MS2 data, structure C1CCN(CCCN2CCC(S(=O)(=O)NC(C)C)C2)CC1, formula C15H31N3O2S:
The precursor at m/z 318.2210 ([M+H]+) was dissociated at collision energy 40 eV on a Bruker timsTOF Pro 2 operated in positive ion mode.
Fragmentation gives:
70.0659:2 82.0661:14 84.0815:7 98.0971:72 110.0971:5 126.1283:100 148.0438:5 163.0547:5 191.0859:7 205.1015:25 233.1325:90 318.2219:2
Ion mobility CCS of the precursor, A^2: 171.2
